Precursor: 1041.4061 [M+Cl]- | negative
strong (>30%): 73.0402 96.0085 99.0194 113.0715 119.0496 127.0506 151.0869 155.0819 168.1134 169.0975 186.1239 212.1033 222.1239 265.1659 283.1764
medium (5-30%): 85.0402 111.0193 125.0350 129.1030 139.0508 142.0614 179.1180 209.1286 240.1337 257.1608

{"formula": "C43H66N12O12S2", "fragments": "186.1239 C8H16N3O2-; 99.0194 C3H3N2O2-; 73.0402 C2H5N2O-", "class": "Carboxylic acids and derivatives / Amino acids, peptides, and analogues", "np_class": "Amino acids and Peptides / Oligopeptides", "groups": "amide; lactam; phenol; primary amine; benzene ring; pyrrolidine", "smiles": "CCC(C)C1NC(=O)C(Cc2ccc(O)cc2)NC(=O)C(N)CSSCC(C(=O)N2CCCC2C(=O)NC(CC(C)C)C(=O)NCC(N)=O)NC(=O)C(CC(N)=O)NC(=O)C(CCC(N)=O)NC1=O", "name": "oxystin", "reported_from": "Oxystelma esculentum", "instrument": "Orbitrap ID-X", "collision_energy": "60% (normalized)"}
